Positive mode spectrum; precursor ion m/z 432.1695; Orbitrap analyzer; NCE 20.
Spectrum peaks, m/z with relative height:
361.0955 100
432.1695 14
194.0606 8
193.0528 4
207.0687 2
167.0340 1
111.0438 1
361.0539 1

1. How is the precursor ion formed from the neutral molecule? [M+H]+
2. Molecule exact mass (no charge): 431.1612
3. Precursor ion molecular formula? C22H27ClN3O4+
4. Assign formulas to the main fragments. 361.0955 C18H18ClN2O4+; 193.0528 C10H10ClN2+
5. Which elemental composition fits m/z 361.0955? C18H18ClN2O4+
6. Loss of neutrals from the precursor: C4H9N (pyrrolidine) to 361.0955
7. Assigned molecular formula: C22H26ClN3O4
8. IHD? 11
9. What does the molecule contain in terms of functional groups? amide, tertiary amine, aniline nitrogen, benzene ring, piperazine, pyrrolidine, aryl chloride
10. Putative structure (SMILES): O=C(COc1coc(CN2CCN(c3cccc(Cl)c3)CC2)cc1=O)N1CCCC1
